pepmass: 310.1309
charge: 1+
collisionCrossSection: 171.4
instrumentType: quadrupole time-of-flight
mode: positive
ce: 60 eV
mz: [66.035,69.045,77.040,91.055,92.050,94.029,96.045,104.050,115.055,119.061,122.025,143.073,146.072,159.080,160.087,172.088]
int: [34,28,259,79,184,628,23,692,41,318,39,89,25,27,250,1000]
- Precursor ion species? [M+H]+
- What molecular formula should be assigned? C16H15N5O2
- Write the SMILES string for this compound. O=C(NCCc1nc(-c2ccccc2)n[nH]1)c1ncccc1O
